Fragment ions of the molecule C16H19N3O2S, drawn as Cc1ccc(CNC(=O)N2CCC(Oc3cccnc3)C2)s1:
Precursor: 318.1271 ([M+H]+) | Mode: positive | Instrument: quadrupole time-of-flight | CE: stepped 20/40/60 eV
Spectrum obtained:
strong (>30%): 111.027 [C6H7S+] 191.082 [C10H11N2O2+] 220.109 [C11H14N3O2+] 96.045 [C5H6NO+]
medium (5-30%): 120.045 [C7H6NO+] 163.050 [C8H7N2O2+] 208.108 [C10H14N3O2+]
weak (<5%): 78.034 [C5H4N+] 77.039 148.076 [C9H10NO+] 113.022 78.046 133.052 [C8H7NO+] 92.050 [C6H6N+] 70.065 [C4H8N+]
